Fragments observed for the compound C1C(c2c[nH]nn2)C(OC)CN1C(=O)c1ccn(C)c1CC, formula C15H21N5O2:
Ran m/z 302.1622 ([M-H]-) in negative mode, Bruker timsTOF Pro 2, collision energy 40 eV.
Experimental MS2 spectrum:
picco 78.035: 137 <C5H4N->
picco 80.050: 325 <C5H6N->
picco 90.037: 90 <C6H4N->
picco 92.050: 208 <C6H6N->
picco 107.062: 578 <C6H7N2->
picco 108.057: 104 <C5H6N3->
picco 109.029: 86 <C6H5O2->
picco 135.067: 81 <C6H7N4->
picco 167.095: 470 <C7H11N4O->
picco 171.054: 76
picco 171.057: 76
picco 199.088: 98 <C12H11N2O->
picco 215.119: 286 <C13H15N2O->
picco 256.124: 144
picco 270.137: 1000 <C14H16N5O->
picco 302.160: 156 <C15H20N5O2->
CCS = 179.3
